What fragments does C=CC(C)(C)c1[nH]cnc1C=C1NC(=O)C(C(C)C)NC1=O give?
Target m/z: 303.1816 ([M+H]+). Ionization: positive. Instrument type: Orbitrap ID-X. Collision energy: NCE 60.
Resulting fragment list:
108.0556 (57.7) | 134.0713 (70.8) | 147.0918 (89.6) | 149.1074 (98.4) | 159.0917 (100.0) | 161.0948 (67.8) | 176.1185 (91.5) | 245.1037 (42.0)
